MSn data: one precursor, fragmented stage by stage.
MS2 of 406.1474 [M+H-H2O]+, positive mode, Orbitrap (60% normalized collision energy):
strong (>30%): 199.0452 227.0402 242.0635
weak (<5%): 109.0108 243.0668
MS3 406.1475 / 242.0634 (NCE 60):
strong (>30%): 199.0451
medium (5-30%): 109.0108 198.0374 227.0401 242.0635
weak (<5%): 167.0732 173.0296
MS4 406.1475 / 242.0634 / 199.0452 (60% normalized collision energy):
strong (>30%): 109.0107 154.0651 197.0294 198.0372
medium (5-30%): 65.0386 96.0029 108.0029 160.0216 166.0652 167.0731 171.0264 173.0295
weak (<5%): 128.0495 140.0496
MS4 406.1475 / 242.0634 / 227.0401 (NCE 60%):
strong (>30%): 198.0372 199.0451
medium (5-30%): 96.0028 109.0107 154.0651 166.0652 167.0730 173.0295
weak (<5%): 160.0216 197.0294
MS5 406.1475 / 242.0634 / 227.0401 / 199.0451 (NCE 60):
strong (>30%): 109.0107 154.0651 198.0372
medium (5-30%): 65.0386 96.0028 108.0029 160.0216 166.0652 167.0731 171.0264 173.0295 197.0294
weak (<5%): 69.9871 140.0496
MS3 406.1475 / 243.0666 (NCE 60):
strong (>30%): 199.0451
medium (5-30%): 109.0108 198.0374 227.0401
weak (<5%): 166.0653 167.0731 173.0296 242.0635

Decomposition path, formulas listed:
C24H24NO3S+, minus C10H12O2 gives C14H12NOS+, minus C2H3O gives C12H9NS+
C24H24NO3S+, minus C10H12O2 gives C14H12NOS+, minus CH3 gives C13H9NOS+, minus CO gives C12H9NS+
Q: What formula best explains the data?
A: C24H25NO4S
Q: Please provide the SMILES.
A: COc1ccc(C(=O)CC(Sc2ccccc2N)c2ccc(OC)c(OC)c2)cc1
